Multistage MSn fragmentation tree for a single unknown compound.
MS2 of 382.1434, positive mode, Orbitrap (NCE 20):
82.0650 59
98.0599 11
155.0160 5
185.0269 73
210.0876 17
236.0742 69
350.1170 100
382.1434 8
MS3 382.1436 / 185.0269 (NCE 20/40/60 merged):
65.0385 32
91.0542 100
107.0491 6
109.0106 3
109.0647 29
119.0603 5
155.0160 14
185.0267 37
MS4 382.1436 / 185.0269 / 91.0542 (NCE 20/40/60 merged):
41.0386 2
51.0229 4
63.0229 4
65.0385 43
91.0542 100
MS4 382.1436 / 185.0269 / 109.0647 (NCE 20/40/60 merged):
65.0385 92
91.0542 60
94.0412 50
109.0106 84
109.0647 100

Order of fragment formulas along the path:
C17H24N3O5S+, minus C9H15N3O2 gives C8H9O3S+, minus CH2O3S gives C7H7+
C17H24N3O5S+, minus C9H15N3O2 gives C8H9O3S+, minus CO2S gives C7H9O+
- Which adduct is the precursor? [M+H]+
- Anyone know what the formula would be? C17H23N3O5S
- Compound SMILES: COCc1ccccc1S(=O)(=O)N1CCC(C2(C)NC(=O)NC2=O)CC1
